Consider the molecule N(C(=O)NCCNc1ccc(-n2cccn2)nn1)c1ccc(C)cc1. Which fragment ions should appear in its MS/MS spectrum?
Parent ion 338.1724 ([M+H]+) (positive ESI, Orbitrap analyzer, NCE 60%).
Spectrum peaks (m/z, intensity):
(42.034, 6%) / (44.050, 17%) / (69.045, 5%) / (106.065, 7%)
(120.056, 14%) / (160.087, 4%) / (161.082, 9%) / (162.078, 4%)
(177.102, 19%) / (188.093, 100%) / (204.088, 4%) / (231.099, 38%)
